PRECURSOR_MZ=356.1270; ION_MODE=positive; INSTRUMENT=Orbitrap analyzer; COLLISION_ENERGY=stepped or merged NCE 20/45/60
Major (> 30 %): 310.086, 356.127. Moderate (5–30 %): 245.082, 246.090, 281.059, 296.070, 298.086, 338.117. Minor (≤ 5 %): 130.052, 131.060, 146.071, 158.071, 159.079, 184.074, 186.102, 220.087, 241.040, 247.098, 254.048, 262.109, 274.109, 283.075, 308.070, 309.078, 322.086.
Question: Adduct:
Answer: [M+H]+
Question: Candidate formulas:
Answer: C17H18N5O2P (-0.2 ppm), C18H18ClN5O (-0.7 ppm), C10H22ClN7O3S (+1.1 ppm), C9H20F3N3O8 (-1.5 ppm); 39 CHNOPSFCl formulas within 5 ppm
Question: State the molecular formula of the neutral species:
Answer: C18H18ClN5O
Question: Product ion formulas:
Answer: 338.117 C18H17ClN5+; 310.086 C16H13ClN5+; 298.086 C15H13ClN5+; 296.070 C15H11ClN5+; 283.075 C15H12ClN4+; 281.059 C15H10ClN4+; 245.082 C15H9N4+
Question: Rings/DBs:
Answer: 12
Question: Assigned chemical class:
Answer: Benzenoids > Benzene and substituted derivatives > Aniline and substituted anilines
Question: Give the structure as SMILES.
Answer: OCCCNc1cc(-c2ccnc(Nc3cccc(Cl)c3)n2)ccn1
